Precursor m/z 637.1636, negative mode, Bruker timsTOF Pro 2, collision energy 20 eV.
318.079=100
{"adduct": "[2M-H]-", "formula": "C16H14FNO5", "rdbe": "10"}
